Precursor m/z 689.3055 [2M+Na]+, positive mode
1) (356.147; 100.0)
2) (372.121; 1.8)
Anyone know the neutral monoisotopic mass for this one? 333.1576. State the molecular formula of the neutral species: C18H23NO5. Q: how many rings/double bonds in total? 8. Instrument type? Bruker timsTOF Pro 2. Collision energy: 20 eV. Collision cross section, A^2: 244.4.
